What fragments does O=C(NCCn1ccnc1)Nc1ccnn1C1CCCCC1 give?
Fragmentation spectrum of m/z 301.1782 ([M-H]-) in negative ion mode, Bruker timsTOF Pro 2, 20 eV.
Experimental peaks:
# BIG PEAKS [over 30%]
164.1195 [C9H14N3-]
# MID-SIZE PEAKS [5 to 30%]
82.0416 [C3H4N3-] 233.1417 [C12H17N4O-] 301.1787 [C15H21N6O-]
# SMALL PEAKS [up to 5%]
67.0313 [C3H3N2-]
